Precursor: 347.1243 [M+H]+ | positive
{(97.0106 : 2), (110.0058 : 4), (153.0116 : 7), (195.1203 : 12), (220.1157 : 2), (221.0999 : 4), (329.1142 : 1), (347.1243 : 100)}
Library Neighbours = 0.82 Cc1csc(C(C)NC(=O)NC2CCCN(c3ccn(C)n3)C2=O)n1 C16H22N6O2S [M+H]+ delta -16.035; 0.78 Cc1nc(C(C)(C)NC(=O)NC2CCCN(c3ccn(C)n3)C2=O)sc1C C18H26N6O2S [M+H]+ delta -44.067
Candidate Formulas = C15H18ClF3N4 (-0.5 ppm), C10H24ClN4O5P (-0.8 ppm), C18H22N2OS2 (-1.0 ppm); 42 CHNOPSFCl formulas within 5 ppm
Formula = C18H22N2OS2
Smiles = CC(C)(C)C1CCc2c(C(=O)NN=Cc3cccs3)csc2C1
Instrument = Orbitrap ID-X
Collision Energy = 20% (normalized)
